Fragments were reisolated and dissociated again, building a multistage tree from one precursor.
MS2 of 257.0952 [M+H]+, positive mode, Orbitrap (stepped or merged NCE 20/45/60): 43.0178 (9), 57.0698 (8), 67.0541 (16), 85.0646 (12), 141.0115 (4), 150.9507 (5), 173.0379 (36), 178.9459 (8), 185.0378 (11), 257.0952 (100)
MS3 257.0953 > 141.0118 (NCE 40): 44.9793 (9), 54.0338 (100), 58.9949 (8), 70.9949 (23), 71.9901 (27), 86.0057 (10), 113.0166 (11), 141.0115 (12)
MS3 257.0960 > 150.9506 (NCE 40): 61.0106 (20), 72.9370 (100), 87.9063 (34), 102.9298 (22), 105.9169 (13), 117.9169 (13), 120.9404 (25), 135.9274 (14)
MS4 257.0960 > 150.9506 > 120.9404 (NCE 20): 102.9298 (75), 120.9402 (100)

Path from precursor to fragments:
C11H17N2O3S+ -(C6H12O2)-> C5H5N2OS+
Formula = C11H16N2O3S
Smiles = COC(=O)c1sc(NCC2CCCO2)nc1C
